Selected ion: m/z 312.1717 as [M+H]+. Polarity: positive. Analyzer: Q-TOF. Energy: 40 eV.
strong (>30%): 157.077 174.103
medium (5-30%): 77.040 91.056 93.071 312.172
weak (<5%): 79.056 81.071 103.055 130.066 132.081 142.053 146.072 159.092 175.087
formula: C18H21N3O2
smiles: c1cc2c(c(-c3noc(C4CC45CCOCC5)n3)n1)CCCC2
